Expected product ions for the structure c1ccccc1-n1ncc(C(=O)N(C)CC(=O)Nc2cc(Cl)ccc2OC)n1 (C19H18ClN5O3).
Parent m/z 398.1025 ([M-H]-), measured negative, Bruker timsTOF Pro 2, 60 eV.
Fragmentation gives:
92.0495 : 13 C6H6N-; 107.0119 : 2;
117.0455 : 13; 132.0091 : 28 C7H2NO2-;
140.9985 : 9; 142.0059 : 4 C6H5ClNO-;
167.9855 : 100 C7H3ClNO2-
